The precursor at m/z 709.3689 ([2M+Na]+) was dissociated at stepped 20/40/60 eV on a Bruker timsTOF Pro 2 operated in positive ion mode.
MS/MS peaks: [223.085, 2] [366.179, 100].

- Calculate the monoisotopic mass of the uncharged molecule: 343.1896
- Determine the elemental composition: C19H25N3O3
- Assigned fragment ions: 366.179 C19H25N3NaO3+
- Which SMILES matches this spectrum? COC(=O)C1CCN(C(=O)NCCc2c[nH]c3c(C)cccc23)CC1
- Identity: methyl 1-{[2-(7-methyl-1H-indol-3-yl)ethyl]carbamoyl}piperidine-4-carboxylate
